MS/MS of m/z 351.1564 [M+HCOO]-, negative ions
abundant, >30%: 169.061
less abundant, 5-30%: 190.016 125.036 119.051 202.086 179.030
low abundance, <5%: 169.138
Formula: C16H22N2O4
Precursor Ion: C17H23N2O6-
Fragments: 202.086 C12H12NO2-, 169.061 C7H9N2O3-, 125.036 C5H5N2O2-, 119.051 C8H7O-
Smiles: COc1cccc(C(C)C(=O)N2CCOC(C)C2C(N)=O)c1
Instrument: Bruker timsTOF Pro 2
Collision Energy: 60 eV
Ccs: 177.3
